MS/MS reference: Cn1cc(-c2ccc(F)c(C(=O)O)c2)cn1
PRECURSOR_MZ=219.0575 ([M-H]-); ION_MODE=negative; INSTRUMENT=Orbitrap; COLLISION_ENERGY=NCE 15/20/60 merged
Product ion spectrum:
- intense, > 30 %: 175.067 [C10H8FN2-]
- moderate, 5–30 %: 105.045 113.027 128.050 148.057 155.061 [C10H7N2-] 219.058 [C11H8FN2O2-]
- faint, ≤ 5 %: 78.034
